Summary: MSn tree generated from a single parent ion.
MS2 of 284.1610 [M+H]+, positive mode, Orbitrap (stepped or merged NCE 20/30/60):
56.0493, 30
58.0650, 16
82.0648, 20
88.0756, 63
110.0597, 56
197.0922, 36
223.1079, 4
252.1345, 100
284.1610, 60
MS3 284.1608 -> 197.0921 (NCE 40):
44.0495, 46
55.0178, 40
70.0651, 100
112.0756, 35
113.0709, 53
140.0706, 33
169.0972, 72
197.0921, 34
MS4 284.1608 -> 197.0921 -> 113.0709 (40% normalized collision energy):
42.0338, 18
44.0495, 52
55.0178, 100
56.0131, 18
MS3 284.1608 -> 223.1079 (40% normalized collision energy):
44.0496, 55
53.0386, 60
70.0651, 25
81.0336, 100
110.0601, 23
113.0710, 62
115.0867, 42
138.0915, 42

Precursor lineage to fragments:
C13H22N3O4+ -(C4H9NO)-> C9H13N2O3+ -(C4H4O2)-> C5H9N2O+
C13H22N3O4+ -(C2H7NO)-> C11H15N2O3+
Which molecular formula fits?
C13H21N3O4
Resolved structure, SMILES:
C1C(C(=O)N2CCCNC(=O)C2)CC(=O)N1CCOC
Putative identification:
4-[1-(2-methoxyethyl)-5-oxopyrrolidine-3-carbonyl]-1,4-diazepan-2-one
